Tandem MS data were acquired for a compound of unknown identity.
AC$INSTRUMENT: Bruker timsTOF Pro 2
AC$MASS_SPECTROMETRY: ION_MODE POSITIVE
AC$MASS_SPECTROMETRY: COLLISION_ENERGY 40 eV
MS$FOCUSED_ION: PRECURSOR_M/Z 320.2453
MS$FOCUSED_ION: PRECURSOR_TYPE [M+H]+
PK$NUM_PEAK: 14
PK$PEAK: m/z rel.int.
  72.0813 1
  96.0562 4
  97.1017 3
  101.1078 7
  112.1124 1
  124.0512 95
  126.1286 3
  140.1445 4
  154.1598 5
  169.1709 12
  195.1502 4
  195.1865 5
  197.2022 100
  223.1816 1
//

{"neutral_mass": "319.2372", "precursor_ion": "C17H30N5O+", "fragments": "197.2022 C12H25N2+; 169.1709 C10H21N2+; 154.1598 C10H20N+; 124.0512 C5H6N3O+; 101.1078 C5H13N2+", "formula": "C17H29N5O", "rdbe": "6", "smiles": "Cn1ccc(NC(=O)N2CCCN(CC3CCCCC3)CC2)n1"}
